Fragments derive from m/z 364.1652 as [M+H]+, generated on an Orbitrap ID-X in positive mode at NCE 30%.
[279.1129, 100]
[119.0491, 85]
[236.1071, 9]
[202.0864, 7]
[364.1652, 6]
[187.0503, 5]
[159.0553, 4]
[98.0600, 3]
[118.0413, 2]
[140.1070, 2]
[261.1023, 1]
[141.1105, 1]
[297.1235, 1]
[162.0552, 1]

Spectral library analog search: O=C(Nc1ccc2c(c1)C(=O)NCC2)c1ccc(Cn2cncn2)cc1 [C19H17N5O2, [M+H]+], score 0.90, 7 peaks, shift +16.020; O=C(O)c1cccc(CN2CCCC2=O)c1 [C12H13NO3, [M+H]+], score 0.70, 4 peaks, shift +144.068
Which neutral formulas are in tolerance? C13H22F5N3O3 (-0.6 ppm), C21H21N3O3 (-1.0 ppm), C17H25F3NO2P (+1.2 ppm), C10H26FN5O6S (-2.4 ppm), C18H22FN3O4 (-4.2 ppm); 32 CHNOPSFCl formulas within 5 ppm
Formula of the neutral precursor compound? C21H21N3O3
Fragment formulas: 279.1129 C17H15N2O2+; 236.1071 C16H14NO+; 119.0491 C8H7O+
Inferred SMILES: C1CCC(=O)N1Cc1ccc(C(=O)Nc2ccc3c(c2)C(=O)NCC3)cc1
